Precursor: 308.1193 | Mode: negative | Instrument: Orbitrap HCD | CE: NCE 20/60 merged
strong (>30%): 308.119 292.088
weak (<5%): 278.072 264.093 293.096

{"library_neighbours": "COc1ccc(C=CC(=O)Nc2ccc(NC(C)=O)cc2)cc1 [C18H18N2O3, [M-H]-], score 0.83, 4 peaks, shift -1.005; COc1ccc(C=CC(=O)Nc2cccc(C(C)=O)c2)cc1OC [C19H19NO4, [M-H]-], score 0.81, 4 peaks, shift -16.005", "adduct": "[M-H]-", "neutral_mass": "309.1277", "formula": "C18H16FN3O", "class": "Isoquinolones and derivatives", "smiles": "CC(C)(C)c1nc2c3cc[nH]c(=O)c3c3cc(F)ccc3c2[nH]1", "name": "Pyridone 6"}
